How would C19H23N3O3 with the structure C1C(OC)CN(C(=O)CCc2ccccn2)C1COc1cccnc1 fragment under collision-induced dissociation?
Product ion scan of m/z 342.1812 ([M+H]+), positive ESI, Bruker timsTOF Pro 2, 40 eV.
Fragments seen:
# m/e  int
82.0657  2
106.0657  29
114.0924  3
118.0657  22
134.0605  87
168.1021  4
215.1185  7
247.1445  100
